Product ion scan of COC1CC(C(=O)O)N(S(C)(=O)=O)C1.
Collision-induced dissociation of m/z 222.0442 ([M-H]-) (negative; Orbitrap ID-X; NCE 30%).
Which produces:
INTENSE [> 30 %]: m/z 144.067 [C6H10NO3-]
MODERATE [5–30 %]: m/z 78.986 [CH3O2S-] 112.041 [C5H6NO2-]
FAINT [≤ 5 %]: m/z 63.962 [O2S-]
